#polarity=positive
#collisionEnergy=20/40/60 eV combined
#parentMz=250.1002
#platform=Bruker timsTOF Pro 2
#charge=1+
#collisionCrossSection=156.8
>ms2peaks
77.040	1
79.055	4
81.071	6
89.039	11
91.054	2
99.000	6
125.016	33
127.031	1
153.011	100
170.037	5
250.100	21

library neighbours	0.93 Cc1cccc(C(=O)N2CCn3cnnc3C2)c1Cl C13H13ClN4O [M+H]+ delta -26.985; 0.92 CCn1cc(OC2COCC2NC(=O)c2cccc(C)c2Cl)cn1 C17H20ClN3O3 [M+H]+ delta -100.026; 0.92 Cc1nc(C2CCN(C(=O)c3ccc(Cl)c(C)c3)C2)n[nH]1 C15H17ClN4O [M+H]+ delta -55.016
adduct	[M+H-H2O]+
formula	C14H18ClNO2
precursor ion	C14H17ClNO+
fragments	170.037 C8H9ClNO+, 153.011 C8H6ClO+, 125.016 C7H6Cl+, 89.039 C7H5+, 81.071 C6H9+, 79.055 C6H7+
diagnostic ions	125.016 = chlorobenzyl
smiles	Cc1cccc(C(=O)NCC2(O)CCCC2)c1Cl
